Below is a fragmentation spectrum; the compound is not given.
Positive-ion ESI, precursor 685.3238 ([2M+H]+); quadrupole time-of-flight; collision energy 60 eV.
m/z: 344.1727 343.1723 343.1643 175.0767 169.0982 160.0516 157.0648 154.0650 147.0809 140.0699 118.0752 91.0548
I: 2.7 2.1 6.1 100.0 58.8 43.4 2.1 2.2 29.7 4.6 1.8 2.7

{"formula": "C19H22N2O4", "smiles": "COCc1cc(C2CN(C(=O)C3CC3c3ccccc3OC)C2)no1"}
